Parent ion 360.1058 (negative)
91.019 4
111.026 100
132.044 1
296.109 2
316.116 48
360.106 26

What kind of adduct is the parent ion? [M-H]-. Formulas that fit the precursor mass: C14H15N7O5 (-1.1 ppm), C19H17F2NO4 (+1.4 ppm), C13H21FN5O2PS (-1.9 ppm), C9H15F4N7O4 (+2.5 ppm); 89 CHNOPSFCl formulas within 10 ppm. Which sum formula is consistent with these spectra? C19H17F2NO4. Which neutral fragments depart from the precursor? CO2 (carbon dioxide) to 316.116. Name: 3-fluoro-4-[4-(4-fluorophenoxy)piperidine-1-carbonyl]benzoic acid. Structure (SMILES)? O=C(O)c1ccc(C(=O)N2CCC(Oc3ccc(F)cc3)CC2)c(F)c1. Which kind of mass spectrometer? Bruker timsTOF Pro 2. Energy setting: stepped 20/40/60 eV. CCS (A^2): 197.9.
